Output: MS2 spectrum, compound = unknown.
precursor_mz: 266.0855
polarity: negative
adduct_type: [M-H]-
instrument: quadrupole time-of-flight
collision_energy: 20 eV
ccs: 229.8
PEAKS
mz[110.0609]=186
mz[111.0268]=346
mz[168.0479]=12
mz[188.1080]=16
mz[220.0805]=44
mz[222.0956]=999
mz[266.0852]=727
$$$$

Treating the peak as [M-H]- leaves a neutral of 266.0855 + 1.0073 = 267.0928 Da.
10 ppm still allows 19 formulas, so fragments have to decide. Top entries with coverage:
C13H17NO3S -0.5 ppm, 99%
C7H18N5O2PS +3.3 ppm, 96%
C10H15F2NO5 +3.5 ppm, 34%
C10H18FNO4S -4.8 ppm, 36%
C8H12F3N5O2 -5.7 ppm, 36%
Best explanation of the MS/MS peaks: C13H17NO3S (-0.5 ppm, RDBE 6).
Fragments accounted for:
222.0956 C12H16NOS-, loss of carbon dioxide (CO2)
220.0805 C12H14NOS-, loss of formic acid (or H2O + CO) (CH2O2)
111.0268 C6H7S-, loss of C7H9NO3
110.0609 C6H8NO-, loss of C7H8O2S
Which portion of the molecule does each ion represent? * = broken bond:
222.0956 *C1CCCCN1C(=O)c1cc(C)c(C)s1
220.0805 *C1CCCCN1C(=O)c1cc(C)c(C)s1
111.0268 *c1cc(C)c(C)s1
Conclusion: (2R)-1-(4,5-dimethylthiophene-2-carbonyl)piperidine-2-carboxylic acid, C13H17NO3S, Cc1cc(C(=O)N2CCCCC2C(=O)O)sc1C.
